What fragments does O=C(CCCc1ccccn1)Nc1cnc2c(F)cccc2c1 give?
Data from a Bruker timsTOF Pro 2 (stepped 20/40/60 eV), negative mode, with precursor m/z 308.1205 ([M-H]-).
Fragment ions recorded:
134.041=17 | 161.052=100 = C9H6FN2- | 308.121=52 = C18H15FN3O-
CCS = 176.9
